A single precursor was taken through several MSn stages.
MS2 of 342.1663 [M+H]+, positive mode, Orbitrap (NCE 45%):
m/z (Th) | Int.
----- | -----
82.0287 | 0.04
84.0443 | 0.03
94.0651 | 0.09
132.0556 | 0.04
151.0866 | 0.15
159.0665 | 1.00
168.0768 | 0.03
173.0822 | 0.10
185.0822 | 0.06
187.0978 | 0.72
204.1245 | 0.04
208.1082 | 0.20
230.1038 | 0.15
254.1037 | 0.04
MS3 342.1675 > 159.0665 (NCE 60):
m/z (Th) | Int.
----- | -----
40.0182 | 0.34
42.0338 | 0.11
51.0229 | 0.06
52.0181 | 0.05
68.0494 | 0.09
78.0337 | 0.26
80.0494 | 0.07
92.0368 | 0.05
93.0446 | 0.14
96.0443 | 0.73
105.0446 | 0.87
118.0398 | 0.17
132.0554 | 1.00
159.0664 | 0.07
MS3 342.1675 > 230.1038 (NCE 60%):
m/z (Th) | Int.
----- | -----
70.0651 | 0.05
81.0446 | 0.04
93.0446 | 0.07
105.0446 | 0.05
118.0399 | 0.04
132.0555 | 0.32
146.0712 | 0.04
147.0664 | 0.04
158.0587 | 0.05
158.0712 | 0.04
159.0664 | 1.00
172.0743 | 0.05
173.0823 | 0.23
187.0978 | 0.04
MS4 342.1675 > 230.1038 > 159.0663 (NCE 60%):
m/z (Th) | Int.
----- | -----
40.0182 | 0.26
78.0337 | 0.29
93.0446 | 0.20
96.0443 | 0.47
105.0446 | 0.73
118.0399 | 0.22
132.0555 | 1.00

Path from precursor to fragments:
C16H20N7O2+ -(C8H13N3O2)-> C8H7N4+
{"formula": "C16H19N7O2", "smiles": "N1(c2cc(=O)n(C)c(=O)n2C)CCC(Nc2ncnn3cccc23)C1"}
